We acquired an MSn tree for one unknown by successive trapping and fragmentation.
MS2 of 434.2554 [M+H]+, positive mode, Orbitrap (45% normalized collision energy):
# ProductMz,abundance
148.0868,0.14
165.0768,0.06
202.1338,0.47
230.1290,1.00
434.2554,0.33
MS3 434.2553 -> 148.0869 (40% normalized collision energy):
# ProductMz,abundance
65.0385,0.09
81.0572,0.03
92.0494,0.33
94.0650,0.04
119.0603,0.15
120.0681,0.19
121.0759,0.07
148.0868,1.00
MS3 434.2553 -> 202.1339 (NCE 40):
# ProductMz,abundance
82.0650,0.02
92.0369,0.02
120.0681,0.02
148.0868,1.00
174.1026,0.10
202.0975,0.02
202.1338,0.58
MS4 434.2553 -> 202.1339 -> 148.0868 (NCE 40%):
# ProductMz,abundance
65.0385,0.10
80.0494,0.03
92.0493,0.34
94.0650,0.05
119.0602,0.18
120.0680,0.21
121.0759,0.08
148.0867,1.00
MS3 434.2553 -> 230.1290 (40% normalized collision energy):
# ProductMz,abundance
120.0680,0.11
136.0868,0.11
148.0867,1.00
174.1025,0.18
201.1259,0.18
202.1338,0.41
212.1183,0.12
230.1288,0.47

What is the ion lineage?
C25H32N5O2+ -(C17H22N2O2)-> C8H10N3+
C25H32N5O2+ -(C13H16N2O2)-> C12H16N3+ -(C4H6)-> C8H10N3+
C25H32N5O2+ -(C12H16N2O)-> C13H16N3O+
MolecularFormula:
C25H31N5O2
Structural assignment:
CC(=O)c1ccc(N2CCN(C(=O)C3CCN(c4cc5c(nn4)CCC5)CC3)CC2)cc1
